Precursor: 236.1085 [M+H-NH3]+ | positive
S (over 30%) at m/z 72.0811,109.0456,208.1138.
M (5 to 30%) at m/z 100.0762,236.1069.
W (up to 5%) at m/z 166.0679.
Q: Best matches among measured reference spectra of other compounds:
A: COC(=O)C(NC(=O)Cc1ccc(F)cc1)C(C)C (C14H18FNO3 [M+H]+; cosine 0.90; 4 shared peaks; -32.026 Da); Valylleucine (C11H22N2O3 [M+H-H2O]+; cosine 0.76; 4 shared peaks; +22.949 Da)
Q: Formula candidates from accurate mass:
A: C13H17FN2O2 (+1.5 ppm), C10H18F2N2O3 (-3.1 ppm), C16H16N2O (+6.0 ppm), C13H20N2OS (-7.4 ppm), C6H14F2N8O (+7.6 ppm); 12 CHNOPSFCl formulas within 10 ppm
Q: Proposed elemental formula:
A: C13H17FN2O2
Q: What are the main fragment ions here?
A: 208.1138 C12H15FNO+, 109.0456 C7H6F+, 72.0811 C4H10N+
Q: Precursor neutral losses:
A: CO (carbon monoxide) to 208.1138
Q: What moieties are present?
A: amide; benzene ring; aryl fluoride
Q: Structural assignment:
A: CC(C)(CNC(=O)Cc1cccc(F)c1)C(N)=O
Q: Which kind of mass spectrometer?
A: Bruker timsTOF Pro 2
Q: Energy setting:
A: 20 eV
Q: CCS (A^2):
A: 151.7
